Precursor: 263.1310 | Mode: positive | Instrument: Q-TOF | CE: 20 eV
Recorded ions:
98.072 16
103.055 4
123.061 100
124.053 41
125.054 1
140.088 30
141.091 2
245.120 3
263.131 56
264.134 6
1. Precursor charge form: [M+H]+
2. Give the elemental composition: C13H15FN4O
3. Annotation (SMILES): Cc1cc(NC(=O)NCCc2ccc(F)cc2)[nH]n1
